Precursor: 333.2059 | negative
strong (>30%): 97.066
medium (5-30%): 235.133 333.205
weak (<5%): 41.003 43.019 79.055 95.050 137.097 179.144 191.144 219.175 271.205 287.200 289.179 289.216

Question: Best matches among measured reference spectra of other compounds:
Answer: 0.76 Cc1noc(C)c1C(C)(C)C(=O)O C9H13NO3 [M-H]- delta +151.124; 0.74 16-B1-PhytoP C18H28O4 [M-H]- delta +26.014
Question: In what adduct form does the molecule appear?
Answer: [M-H]-
Question: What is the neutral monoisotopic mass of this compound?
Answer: 334.2144
Question: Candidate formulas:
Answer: C13H27FN6O3 (+0.9 ppm), C18H32F2OS (-3.0 ppm), C18H29F3O2 (+3.6 ppm), C20H30O4 (-3.7 ppm); 8 CHNOPSFCl formulas within 5 ppm
Question: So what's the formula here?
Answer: C20H30O4
Question: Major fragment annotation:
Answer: 235.133 C14H19O3-, 97.066 C6H9O-, 95.050 C6H7O-
Question: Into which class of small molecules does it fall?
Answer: Organic oxygen compounds > Organooxygen compounds > Alcohols and polyols
Question: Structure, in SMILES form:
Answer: C=CC1(C)CC(O)C2(CCC3C(C)(C(=O)O)CCCC3(C)C2=O)C1
Question: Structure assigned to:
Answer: challenge-153
Question: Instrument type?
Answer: Orbitrap ID-X
Question: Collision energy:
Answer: NCE 45%
